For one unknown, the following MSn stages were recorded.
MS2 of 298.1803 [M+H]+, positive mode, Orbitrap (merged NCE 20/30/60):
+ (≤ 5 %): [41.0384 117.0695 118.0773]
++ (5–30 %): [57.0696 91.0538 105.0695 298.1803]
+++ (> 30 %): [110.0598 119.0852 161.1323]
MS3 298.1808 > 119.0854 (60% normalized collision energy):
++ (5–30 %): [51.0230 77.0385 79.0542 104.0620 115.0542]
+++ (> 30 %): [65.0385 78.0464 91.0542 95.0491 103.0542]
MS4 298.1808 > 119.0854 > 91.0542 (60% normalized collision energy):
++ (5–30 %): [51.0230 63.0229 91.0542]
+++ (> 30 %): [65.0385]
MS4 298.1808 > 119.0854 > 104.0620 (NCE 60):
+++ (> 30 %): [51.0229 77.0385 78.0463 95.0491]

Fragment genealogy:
C19H24NO2+ -(C10H13NO2)-> C9H11+ -(C2H4)-> C7H7+
C19H24NO2+ -(C10H13NO2)-> C9H11+ -(CH3)-> C8H8+
1. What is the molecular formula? C19H23NO2
2. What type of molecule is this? Lipids and lipid-like molecules > Prenol lipids > Monoterpenoids
3. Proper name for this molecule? ibuprofen piconol
4. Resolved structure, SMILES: O=C(OCc1ccccn1)C(C)c1ccc(CC(C)C)cc1
